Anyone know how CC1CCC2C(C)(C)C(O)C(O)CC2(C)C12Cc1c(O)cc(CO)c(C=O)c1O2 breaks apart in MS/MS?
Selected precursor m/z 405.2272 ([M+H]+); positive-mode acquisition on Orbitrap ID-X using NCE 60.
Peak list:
79.0540: 0.07 C6H7+
95.0489: 0.04 C6H7O+
107.0489: 0.09 C7H7O+
119.0856: 0.05 C9H11+
121.1011: 0.03 C9H13+
133.1010: 0.04 C10H13+
135.0440: 0.20 C8H7O2+
145.0285: 0.05 C9H5O2+
145.1013: 0.17 C11H13+
163.0391: 1.00 C9H7O3+
181.0495: 0.04 C9H9O4+
187.1486: 0.07 C14H19+
